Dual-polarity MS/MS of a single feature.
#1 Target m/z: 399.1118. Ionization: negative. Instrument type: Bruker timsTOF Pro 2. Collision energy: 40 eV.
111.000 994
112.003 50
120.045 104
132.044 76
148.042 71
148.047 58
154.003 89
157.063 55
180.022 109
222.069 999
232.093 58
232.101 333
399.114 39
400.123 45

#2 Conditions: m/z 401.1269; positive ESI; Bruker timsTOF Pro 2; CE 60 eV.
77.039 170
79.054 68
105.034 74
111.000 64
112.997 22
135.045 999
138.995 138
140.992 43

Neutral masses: 400.1191 from 399.1118 as [M-H]-; 400.1196 from 401.1269 as [M+H]+.
Formula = C21H21ClN2O4
Fragments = from the [M-H]- precursor, 222.069 C12H13ClNO-; 180.022 C9H7ClNO-; 132.044 C8H6NO-; 120.045 C7H6NO-; 111.000 C6H4Cl-
Smiles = O=C(NCc1ccc2c(c1)OCO2)C1CCCN(C(=O)c2ccc(Cl)cc2)C1
